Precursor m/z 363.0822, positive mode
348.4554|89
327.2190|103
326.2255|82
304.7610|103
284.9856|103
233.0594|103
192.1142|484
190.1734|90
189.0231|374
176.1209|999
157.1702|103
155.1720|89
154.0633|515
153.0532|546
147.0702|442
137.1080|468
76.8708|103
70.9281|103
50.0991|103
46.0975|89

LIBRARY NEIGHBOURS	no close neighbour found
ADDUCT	[M+H]+
FORMULA	C17H15FN2O4S
PRECURSOR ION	C17H16FN2O4S+
GROUPS	lactam; aniline nitrogen; sulfonamide; benzene ring; aryl fluoride
SMILES	O=C1NCCc2ccc(S(=O)(=O)N3CCOc4ccc(F)cc43)cc21
INSTRUMENT	Bruker timsTOF Pro 2
COLLISION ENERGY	40 eV
CCS	191.6
